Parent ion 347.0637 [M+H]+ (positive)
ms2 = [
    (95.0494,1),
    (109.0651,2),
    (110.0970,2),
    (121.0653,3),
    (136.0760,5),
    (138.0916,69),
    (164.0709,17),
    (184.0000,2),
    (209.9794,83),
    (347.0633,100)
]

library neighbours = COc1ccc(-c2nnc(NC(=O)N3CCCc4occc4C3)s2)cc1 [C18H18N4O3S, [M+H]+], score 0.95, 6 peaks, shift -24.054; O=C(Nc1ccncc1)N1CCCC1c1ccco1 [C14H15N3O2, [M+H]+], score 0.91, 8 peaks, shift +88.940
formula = C15H14N4O2S2
groups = urea; furan; thiophene
smiles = O=C(Nc1nnc(-c2ccsc2)s1)N1CCCc2occc2C1
instrument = Bruker timsTOF Pro 2
collision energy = 20 eV
ccs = 180.5
